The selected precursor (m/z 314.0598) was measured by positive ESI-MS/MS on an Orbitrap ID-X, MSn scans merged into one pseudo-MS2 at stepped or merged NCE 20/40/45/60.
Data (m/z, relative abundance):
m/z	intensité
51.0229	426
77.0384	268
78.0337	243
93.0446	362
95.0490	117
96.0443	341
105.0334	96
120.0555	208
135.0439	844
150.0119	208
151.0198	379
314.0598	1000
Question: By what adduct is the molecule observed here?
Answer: [M+H]+
Question: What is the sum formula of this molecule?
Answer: C15H11N3O3S
Question: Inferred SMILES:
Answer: n1nc(SCC(=O)c2ccc3c(c2)OCO3)n2ccccc12
